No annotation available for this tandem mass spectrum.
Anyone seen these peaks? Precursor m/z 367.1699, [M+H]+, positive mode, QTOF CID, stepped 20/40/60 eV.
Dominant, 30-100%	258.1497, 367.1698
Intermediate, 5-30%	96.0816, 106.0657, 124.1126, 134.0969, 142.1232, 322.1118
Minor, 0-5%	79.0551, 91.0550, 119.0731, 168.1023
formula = C18H26N2O4S
name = N-ethyl-4-(2-{7-oxa-2-azaspiro[4.5]decan-2-yl}-2-oxoethyl)benzene-1-sulfonamide
smiles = CCNS(=O)(=O)c1ccc(CC(=O)N2CCC3(CCCOC3)C2)cc1
